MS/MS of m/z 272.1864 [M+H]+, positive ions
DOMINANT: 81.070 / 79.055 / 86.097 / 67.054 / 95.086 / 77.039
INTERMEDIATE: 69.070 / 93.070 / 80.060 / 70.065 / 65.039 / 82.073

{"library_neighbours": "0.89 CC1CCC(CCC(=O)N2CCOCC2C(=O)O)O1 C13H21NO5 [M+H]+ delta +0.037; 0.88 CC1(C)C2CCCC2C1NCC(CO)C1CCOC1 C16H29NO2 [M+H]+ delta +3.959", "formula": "C14H25NO4", "precursor_ion": "C14H26NO4+", "fragments": "86.097 C5H12N+; 81.070 C6H9+; 79.055 C6H7+", "rdbe": "3", "smiles": "CC1CCC(CCC(=O)NC(C(=O)O)C(C)(C)C)O1", "instrument": "Bruker timsTOF Pro 2", "collision_energy": "60 eV", "ccs": "166.2"}
